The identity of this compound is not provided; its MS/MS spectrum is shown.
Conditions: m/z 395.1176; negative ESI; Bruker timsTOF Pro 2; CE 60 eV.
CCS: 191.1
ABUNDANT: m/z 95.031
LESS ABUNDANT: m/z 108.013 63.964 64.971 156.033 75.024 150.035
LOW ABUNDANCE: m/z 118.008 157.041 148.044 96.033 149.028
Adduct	[M-H]-
Formula	C17H21FN4O4S
Smiles	CN(C)S(=O)(=O)C1CCCN(C(=O)c2nn(-c3ccccc3F)cc2O)C1
